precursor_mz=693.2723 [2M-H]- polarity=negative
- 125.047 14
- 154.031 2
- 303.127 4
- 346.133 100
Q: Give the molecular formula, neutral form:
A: C16H18FN5O3
Q: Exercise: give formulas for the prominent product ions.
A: 303.127 C15H16FN4O2-, 125.047 C4H5N4O-
Q: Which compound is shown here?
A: 5-amino-1-[1-(2-fluoro-6-hydroxybenzoyl)piperidin-4-yl]-1H-imidazole-4-carboxamide
Q: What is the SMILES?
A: n1cn(C2CCN(C(=O)c3c(O)cccc3F)CC2)c(N)c1C(N)=O
Q: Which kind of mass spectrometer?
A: Bruker timsTOF Pro 2
Q: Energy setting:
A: stepped 20/40/60 eV
Q: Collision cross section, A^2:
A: 249.9
